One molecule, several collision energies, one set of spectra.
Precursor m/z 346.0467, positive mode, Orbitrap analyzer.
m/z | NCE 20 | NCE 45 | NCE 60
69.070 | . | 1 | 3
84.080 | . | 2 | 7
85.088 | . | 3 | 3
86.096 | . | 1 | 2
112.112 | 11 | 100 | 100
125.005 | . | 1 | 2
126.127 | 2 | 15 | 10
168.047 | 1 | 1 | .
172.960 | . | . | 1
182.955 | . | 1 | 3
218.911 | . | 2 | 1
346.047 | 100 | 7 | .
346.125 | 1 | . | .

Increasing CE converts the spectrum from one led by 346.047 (C14H21BrNO2S+) to one led by 112.112 (C7H14N+).
Question: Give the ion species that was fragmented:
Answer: [M+H]+
Question: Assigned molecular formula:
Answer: C14H20BrNO2S
Question: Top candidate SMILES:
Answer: CC(CS(=O)(=O)c1ccc(Br)cc1)N1CCCCC1
